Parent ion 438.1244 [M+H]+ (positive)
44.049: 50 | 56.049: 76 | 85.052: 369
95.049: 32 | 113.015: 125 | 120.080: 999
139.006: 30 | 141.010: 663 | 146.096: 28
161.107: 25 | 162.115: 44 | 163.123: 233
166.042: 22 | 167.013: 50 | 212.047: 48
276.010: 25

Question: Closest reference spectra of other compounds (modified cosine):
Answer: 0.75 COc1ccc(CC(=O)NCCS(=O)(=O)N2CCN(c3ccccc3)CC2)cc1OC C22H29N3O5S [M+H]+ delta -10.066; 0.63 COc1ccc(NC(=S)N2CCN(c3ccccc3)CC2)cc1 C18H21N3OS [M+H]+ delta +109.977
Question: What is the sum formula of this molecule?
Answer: C20H24ClN3O4S
Question: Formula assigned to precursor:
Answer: C20H25ClN3O4S+
Question: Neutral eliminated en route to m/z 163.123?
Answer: C10H10ClNO4S
Question: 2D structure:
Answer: c1ccc(N2CCN(S(=O)(=O)CCNC(=O)COc3ccc(Cl)cc3)CC2)cc1
Question: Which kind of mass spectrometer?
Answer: Orbitrap ID-X
Question: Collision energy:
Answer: NCE 60
